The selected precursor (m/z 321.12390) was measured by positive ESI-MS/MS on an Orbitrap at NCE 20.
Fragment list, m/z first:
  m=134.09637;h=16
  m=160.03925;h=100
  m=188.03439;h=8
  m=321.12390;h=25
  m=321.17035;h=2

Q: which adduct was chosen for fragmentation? [M+H]+. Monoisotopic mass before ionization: 320.1161. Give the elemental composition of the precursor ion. C19H17N2O3+. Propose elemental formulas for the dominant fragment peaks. 188.03439 C10H6NO3+; 160.03925 C9H6NO2+; 134.09637 C9H12N+. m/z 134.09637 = C9H12N+. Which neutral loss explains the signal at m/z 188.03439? C9H11N. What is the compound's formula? C19H16N2O3. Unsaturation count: 13. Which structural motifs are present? amide; imide; benzene ring. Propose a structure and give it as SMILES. O=C1c2ccccc2C(=O)N1CC(=O)N1CCCc2ccccc21.
